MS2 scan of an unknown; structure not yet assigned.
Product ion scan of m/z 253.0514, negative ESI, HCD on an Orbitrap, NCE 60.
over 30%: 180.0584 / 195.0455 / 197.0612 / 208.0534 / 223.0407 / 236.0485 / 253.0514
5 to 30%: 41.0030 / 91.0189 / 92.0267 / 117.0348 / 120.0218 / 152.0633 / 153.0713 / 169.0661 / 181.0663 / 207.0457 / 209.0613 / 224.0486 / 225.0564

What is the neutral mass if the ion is [M-H]-? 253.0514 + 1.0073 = 254.0587 Da.
With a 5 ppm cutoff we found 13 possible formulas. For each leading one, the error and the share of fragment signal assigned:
C7H12ClFN4O3 +1.9 ppm, 92%
C6H12FN4O4P +2.6 ppm, 100%
C15H10O4 +3.0 ppm, 100%
Rather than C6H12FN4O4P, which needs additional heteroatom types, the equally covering C15H10O4 is selected (+3.0 ppm, RDBE 11).
Interpretation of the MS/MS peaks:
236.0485 C15H8O3-, loss of HO
225.0564 C14H9O3-, loss of carbon monoxide (CO)
209.0613 C14H9O2-, loss of CO2
208.0534 C14H8O2-, loss of CHO2
207.0457 C14H7O2-, loss of CH2O2
117.0348 C8H5O-, loss of C7H4O3
Any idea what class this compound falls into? Flavonoids
In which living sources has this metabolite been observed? Zuccagnia punctata
Taken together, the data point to 3,7-dihydroxyflavone (C15H10O4; O=c1c(O)c(-c2ccccc2)oc2cc(O)ccc12).
